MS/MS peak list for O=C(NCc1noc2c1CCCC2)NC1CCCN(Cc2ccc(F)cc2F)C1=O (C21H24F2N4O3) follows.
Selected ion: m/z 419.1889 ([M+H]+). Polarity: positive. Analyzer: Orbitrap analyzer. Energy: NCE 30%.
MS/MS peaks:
minor [below 5%]:
70.0650	167.0941	223.1045
intermediate [5-30%]:
127.0356	196.0933	267.0941
dominant [above 30% of base peak]:
153.1023	241.1148
